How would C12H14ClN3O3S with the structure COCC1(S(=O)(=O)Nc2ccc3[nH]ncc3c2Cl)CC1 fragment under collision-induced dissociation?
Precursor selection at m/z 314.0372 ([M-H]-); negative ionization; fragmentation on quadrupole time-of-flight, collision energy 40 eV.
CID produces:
129.033:52 149.028:3 165.010:100 166.018:99 178.018:8 192.994:4 228.972:3 314.037:30
